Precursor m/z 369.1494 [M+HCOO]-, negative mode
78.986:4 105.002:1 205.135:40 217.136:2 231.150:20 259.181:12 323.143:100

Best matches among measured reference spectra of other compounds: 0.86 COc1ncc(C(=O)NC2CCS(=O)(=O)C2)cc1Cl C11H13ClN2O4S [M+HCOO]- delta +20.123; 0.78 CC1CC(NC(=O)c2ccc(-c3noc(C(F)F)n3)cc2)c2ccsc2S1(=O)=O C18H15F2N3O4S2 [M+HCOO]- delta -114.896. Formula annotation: C16H24N2O3S. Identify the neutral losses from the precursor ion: CH2O2 (formic acid from the adduct) to 323.143. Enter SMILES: Cc1cc(C(C)NC(=O)CN2CCS(=O)(=O)CC2)ccc1C. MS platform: Bruker timsTOF Pro 2. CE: 20/40/60 eV combined. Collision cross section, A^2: 186.3.
